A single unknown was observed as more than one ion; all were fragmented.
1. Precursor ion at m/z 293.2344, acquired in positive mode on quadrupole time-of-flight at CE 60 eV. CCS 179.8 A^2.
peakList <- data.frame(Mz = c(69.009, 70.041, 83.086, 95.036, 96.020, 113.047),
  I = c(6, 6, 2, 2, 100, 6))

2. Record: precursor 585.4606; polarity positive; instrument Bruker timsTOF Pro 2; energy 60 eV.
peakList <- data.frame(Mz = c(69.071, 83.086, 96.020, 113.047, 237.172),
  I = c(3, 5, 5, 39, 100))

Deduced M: 292.2271 from 293.2344 as [M+H]+, 292.2267 from 585.4606 as [2M+H]+.
Q: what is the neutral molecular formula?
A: C16H28N4O
Q: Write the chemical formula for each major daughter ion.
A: from the [2M+H]+ precursor, 237.172 C12H21N4O+; 113.047 C3H5N4O+; 96.020 C3H2N3O+; 83.086 C6H11+; 69.071 C5H9+
Q: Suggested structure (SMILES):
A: CC1(CNC(=O)c2ncn(C(C)(C)C)n2)CCCCCC1
Q: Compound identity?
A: 1-tert-butyl-N-[(1-methylcycloheptyl)methyl]-1H-1,2,4-triazole-3-carboxamide
